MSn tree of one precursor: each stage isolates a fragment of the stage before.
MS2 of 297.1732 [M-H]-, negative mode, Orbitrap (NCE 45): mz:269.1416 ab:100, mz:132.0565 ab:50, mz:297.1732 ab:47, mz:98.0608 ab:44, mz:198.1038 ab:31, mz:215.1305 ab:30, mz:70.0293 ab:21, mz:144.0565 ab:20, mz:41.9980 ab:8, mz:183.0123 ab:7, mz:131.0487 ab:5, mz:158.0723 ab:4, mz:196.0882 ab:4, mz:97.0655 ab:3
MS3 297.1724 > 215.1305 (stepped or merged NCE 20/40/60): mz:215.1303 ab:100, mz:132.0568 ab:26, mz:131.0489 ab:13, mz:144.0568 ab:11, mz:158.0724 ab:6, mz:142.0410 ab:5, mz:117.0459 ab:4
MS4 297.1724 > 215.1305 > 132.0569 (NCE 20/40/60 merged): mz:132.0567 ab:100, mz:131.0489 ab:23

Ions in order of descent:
C17H21N4O- -(C5H6O)-> C12H15N4- -(C5H9N)-> C7H6N3-
Formula: C17H22N4O
Smiles: O=C(NC1CCN(c2nc3ccccc3[nH]2)CC1)C1CCC1
